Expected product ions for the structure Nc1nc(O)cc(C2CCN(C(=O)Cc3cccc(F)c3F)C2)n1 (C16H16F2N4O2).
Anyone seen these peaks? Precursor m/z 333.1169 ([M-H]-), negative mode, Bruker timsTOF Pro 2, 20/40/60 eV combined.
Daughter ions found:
- intense (above 30% of base peak): 179.0936 [C8H11N4O-]
- moderate (5-30%): 137.0705 [C7H9N2O-] / 153.0173 [C8H3F2O-] / 193.0173 / 333.1149 [C16H15F2N4O2-]
- faint (below 5%): 286.0744
CCS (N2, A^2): 184.7
